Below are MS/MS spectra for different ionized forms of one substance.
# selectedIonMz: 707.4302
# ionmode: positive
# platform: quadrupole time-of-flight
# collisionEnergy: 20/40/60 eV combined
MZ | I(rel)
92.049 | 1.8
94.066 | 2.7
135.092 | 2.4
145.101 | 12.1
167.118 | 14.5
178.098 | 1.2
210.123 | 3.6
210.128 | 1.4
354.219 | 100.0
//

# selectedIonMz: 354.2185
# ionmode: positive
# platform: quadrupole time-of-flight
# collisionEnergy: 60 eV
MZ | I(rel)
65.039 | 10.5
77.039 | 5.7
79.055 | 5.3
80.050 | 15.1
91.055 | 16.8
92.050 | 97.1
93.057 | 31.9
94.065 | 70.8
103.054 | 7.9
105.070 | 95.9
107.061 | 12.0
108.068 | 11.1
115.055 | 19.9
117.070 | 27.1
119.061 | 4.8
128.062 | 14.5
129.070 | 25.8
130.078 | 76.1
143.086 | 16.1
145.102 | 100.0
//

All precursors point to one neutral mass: 353.2115 from 707.4302 as [2M+H]+, 353.2112 from 354.2185 as [M+H]+.
Predicted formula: C21H27N3O2
What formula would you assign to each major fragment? from the [2M+H]+ precursor, 354.219 C21H28N3O2+, 210.123 C10H16N3O2+, 167.118 C9H15N2O+, 145.101 C11H13+
Putative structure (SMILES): COCCN(Cc1cccnc1)C(=O)NC1CCCc2ccc(C)cc21
